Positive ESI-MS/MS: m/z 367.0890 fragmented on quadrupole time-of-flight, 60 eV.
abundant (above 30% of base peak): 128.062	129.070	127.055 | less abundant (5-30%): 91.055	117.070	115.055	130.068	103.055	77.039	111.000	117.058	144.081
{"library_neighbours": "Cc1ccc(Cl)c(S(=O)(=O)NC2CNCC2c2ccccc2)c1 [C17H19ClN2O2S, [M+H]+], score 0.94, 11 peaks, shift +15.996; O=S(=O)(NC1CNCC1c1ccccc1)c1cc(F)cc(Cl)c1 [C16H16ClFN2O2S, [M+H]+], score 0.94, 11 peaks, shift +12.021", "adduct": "[M+H]+", "candidate_formulas": "C13H18ClF2N4O2P (-1.8 ppm), C23H14N2OS (-2.6 ppm), C17H19ClN2O3S (+3.4 ppm), C11H20F2O9S (+5.8 ppm), C9H18ClF3N6O2S (-9.7 ppm); 152 CHNOPSFCl formulas within 10 ppm", "formula": "C17H19ClN2O3S", "groups": "methoxy; secondary amine; sulfonamide; benzene ring; pyrrolidine; aryl chloride", "smiles": "COc1ccc(Cl)cc1S(=O)(=O)NC1CNCC1c1ccccc1"}
